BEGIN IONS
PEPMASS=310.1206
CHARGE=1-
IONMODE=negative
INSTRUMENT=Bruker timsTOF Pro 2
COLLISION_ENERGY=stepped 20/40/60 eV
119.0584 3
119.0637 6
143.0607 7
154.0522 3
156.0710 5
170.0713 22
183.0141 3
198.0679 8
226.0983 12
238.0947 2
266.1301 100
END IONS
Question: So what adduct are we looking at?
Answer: [M-H]-
Question: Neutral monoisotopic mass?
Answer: 311.1270
Question: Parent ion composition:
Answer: C17H16N3O3-
Question: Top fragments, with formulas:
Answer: 198.0679 C11H8N3O-; 156.0710 C10H8N2-
Question: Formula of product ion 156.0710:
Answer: C10H8N2-
Question: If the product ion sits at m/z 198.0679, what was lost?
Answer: C6H8O2
Question: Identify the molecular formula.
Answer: C17H17N3O3
Question: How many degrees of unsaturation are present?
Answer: 11
Question: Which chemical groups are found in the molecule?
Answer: carboxylic acid, amide, benzene ring, pyrazole
Question: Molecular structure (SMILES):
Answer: O=C(O)c1ccn(-c2cccc(CNC(=O)C3CC34CC4)c2)n1
Question: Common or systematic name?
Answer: 1-{3-[({spiro[2.2]pentan-1-yl}formamido)methyl]phenyl}-1H-pyrazole-3-carboxylic acid
